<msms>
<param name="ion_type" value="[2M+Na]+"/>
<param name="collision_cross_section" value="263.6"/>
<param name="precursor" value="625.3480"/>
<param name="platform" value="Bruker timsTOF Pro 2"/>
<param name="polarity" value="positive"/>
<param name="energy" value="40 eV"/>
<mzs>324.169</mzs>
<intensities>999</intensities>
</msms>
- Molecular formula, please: C17H23N3O2
- Please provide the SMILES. N#CCCCOc1cccnc1NC(=O)CCC1CCCC1
